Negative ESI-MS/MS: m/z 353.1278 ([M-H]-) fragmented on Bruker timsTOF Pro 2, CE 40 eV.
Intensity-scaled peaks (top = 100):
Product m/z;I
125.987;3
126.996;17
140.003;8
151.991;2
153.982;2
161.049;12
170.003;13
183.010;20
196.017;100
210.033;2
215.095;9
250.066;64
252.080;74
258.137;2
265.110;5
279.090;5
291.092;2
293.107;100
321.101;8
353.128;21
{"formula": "C17H23ClN2O4", "smiles": "O=C(O)CN(C)C1CCCN(C(=O)c2ccc(Cl)cc2OC)CC1"}
